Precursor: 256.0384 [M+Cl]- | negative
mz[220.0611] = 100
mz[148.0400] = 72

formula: C11H11NO4
neutral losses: ClH (hydrogen chloride) to 220.0611
smiles: Cc1ccc2oc(=O)n(CCC(=O)O)c2c1
instrument: Orbitrap ID-X
collision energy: NCE 15
